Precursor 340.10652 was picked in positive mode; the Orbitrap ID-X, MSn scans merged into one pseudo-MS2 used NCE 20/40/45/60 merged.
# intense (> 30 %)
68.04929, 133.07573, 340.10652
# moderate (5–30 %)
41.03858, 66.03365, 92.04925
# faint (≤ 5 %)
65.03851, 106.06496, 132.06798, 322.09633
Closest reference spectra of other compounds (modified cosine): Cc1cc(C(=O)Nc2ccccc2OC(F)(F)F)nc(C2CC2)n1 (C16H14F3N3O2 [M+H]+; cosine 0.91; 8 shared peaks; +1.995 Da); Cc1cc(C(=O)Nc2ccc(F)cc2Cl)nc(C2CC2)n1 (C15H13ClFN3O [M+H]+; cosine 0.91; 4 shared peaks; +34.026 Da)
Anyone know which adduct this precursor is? [M+H]+
State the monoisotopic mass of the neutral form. 339.0995
Chemical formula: C16H13F4N3O
How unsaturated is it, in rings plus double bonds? 10
Functional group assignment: amide, benzene ring, pyrimidine, trifluoromethyl, aryl fluoride
Translate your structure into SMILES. Cc1cc(C(=O)Nc2cccc(C(F)(F)F)c2F)nc(C2CC2)n1
